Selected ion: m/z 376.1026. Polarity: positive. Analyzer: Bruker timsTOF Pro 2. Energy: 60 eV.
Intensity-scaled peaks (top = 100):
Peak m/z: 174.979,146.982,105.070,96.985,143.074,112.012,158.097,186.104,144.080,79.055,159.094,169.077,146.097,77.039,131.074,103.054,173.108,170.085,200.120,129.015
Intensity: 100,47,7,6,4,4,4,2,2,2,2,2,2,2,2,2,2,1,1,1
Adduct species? [M+H]+. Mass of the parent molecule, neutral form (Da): 375.0950. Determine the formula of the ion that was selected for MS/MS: C19H17ClF2N3O+. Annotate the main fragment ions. 146.982 C6H2ClF2+; 112.012 C6H2F2+; 105.070 C8H9+. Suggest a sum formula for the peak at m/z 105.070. C8H9+. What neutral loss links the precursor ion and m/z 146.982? C13H15N3O. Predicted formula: C19H16ClF2N3O. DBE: 12. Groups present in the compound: amide; benzene ring; pyrazole; aryl fluoride; aryl chloride. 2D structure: Cc1ccc(C)c(-n2ncc(NC(=O)c3cc(F)c(F)cc3Cl)c2C)c1.
